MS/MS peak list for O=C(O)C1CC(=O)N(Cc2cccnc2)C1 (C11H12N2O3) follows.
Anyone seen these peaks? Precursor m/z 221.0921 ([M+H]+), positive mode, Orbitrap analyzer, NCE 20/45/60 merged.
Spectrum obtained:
# TALL (> 30 %)
92.049 [C6H6N+],94.065 [C6H8N+],221.092 [C11H13N2O3+]
# MEDIUM (5–30 %)
65.038,80.049 [C5H6N+],93.057 [C6H7N+]
# SHORT (≤ 5 %)
67.054,110.060 [C6H8NO+],157.076 [C10H9N2+],203.081 [C11H11N2O2+]
